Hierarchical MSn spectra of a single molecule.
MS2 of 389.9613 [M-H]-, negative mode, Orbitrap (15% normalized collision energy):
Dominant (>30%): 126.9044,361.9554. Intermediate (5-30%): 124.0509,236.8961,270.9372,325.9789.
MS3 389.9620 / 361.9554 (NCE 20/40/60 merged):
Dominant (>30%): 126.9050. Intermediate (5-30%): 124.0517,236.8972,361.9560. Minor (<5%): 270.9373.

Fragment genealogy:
C11H10ClIN5O-, minus N2 gives C11H10ClIN3O-
FORMULA: C11H11ClIN5O
SMILES: CCCn1nnc(NC(=O)c2cc(I)ccc2Cl)n1
NAME: 2-chloro-5-iodo-N-(2-propyl-2H-tetrazol-5-yl)benzamide
